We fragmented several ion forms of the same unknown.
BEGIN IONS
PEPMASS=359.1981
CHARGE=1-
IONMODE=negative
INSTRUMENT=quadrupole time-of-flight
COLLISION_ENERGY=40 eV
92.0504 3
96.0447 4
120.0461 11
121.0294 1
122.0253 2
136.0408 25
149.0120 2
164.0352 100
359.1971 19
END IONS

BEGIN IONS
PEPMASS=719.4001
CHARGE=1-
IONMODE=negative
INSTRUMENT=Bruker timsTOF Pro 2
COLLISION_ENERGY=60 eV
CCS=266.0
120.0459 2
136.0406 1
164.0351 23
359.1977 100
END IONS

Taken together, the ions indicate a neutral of 360.2054 from 359.1981 as [M-H]-, 360.2037 from 719.4001 as [2M-H]-.
FORMULA: C20H28N2O4
FRAGMENTS: from the [2M-H]- precursor, 359.1977 C20H27N2O4-, 164.0351 C8H6NO3-
SMILES: Cc1cc(O)cc(=O)n1CC(=O)N1CC(C)(C)OC2(CC3CCC2C3)C1
